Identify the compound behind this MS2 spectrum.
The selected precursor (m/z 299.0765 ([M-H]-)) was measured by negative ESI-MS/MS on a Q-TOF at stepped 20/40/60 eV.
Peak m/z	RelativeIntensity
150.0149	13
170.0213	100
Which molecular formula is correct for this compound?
C12H11F3N4O2
Connectivity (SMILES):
CCC(C(=O)O)n1nnc(-c2cccc(C(F)(F)F)c2)n1
Compound:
2-{5-[3-(trifluoromethyl)phenyl]-2H-1,2,3,4-tetrazol-2-yl}butanoic acid
